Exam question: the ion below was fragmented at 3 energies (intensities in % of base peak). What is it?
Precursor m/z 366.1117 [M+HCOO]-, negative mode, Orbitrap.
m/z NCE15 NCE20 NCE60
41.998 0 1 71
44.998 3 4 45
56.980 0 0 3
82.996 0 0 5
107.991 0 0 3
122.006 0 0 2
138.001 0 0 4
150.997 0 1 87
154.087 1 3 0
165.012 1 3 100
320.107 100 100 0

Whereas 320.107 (C15H18N3O3S-) is the most intense fragment under gentle conditions, 165.012 (C7H5N2OS-) prevails under harsh ones.
{"fragments": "320.107 C15H18N3O3S-; 165.012 C7H5N2OS-; 150.997 C6H3N2OS-; 41.998 CNO-", "formula": "C15H19N3O3S", "smiles": "O=C(Cn1cnc2sccc2c1=O)NCC1(O)CCCCC1"}
